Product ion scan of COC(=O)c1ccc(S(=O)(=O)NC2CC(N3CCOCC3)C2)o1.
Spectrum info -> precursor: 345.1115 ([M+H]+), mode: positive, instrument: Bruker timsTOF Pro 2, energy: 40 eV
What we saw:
85.029 12; 86.061 11; 106.065 27; 113.024 67; 134.060 67; 140.107 64; 188.986 100; 345.112 8
Ion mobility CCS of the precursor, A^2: 171.2
